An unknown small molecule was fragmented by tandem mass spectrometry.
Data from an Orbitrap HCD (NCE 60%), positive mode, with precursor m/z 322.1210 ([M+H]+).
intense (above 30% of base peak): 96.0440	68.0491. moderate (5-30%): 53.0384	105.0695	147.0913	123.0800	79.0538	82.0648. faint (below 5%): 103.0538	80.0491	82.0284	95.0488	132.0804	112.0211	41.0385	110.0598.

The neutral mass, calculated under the [M+H]+ assumption, is 322.1210 - 1.0073 = 321.1137 Da.
Got 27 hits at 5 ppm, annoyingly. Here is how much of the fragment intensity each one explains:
C9H20N7O2PS +0.1 ppm, 100%
C12H17F2N3O5 +0.3 ppm, 99%
C10H20ClN7OS -0.4 ppm, 100%
C15H19N3O3S -3.1 ppm, 100%
C13H18F3N3OS +4.5 ppm, 100%
Fragment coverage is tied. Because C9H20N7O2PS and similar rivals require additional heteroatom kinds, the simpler C15H19N3O3S is chosen (-3.1 ppm; RDBE 8).
With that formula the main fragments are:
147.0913 C9H11N2+, loss of C6H9NO3S
105.0695 C8H9+, loss of C7H11N3O3S
103.0538 C8H7+, loss of C7H13N3O3S
82.0648 C5H8N+, loss of C10H12N2O3S
68.0491 C4H6N+, loss of C11H14N2O3S
53.0384 C4H5+, loss of C11H15N3O3S
Fragment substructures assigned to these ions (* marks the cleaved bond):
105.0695 *c1cc(C)cc(C)c1
103.0538 *c1cc(C)cc(C)c1
Match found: C15H19N3O3S / Cc1cc(C)cc(-c2noc(CC3CNCCS3(=O)=O)n2)c1
